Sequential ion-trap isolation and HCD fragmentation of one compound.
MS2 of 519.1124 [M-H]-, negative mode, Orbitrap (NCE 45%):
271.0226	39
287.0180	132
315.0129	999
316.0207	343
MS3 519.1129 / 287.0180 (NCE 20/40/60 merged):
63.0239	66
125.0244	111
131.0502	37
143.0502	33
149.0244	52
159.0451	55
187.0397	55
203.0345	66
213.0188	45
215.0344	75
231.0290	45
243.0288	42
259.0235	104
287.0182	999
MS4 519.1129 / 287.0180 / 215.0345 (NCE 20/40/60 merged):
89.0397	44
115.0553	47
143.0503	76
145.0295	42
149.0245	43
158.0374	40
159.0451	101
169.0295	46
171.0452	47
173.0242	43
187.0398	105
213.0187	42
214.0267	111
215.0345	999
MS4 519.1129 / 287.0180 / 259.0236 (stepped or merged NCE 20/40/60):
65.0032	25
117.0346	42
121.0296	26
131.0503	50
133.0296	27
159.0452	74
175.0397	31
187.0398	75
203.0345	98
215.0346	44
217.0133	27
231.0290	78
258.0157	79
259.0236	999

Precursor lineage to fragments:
C24H23O13-, minus C10H16O6 gives C14H7O7-, minus C2O3 gives C12H7O4-
C24H23O13-, minus C10H16O6 gives C14H7O7-, minus CO gives C13H7O6-
Q: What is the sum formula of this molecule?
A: C24H24O13
Q: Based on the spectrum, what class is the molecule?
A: Flavonoid glycosides
Q: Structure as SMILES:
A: COc1c(O)cc(-c2oc3cc(O)cc(O)c3c(=O)c2OC2OC(C)C(OC(C)=O)C(O)C2O)cc1O
